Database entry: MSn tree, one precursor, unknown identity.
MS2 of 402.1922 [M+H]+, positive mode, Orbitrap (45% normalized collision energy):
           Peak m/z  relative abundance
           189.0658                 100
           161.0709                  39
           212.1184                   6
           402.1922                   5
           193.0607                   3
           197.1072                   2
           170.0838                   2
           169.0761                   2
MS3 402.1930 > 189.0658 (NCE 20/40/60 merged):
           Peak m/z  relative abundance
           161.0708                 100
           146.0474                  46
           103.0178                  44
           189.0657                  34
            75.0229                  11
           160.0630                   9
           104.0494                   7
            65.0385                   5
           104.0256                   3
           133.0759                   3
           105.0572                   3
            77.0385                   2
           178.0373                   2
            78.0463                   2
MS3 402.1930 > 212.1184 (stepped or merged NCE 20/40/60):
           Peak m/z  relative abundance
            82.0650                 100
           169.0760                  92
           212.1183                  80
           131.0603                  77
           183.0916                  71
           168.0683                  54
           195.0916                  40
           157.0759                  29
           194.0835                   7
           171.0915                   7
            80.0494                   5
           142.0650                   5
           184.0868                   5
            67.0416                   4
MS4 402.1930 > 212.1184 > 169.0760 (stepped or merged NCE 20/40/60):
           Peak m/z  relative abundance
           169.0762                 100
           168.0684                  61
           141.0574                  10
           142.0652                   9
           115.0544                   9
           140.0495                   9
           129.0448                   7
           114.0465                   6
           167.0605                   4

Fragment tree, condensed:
C23H24N5O2+ -(C13H15N3)-> C10H9N2O2+
C23H24N5O2+ -(C10H10N2O2)-> C13H14N3+ -(C2H5N)-> C11H9N2+
- Anyone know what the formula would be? C23H23N5O2
- Any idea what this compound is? 1,2-dimethyl-6-[4-(1,8-naphthyridin-2-yl)piperidine-1-carbonyl]-2,3-dihydro-1H-indazol-3-one
- Proposed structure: Cn1c(=O)c2ccc(C(=O)N3CCC(c4ccc5cccnc5n4)CC3)cc2n1C
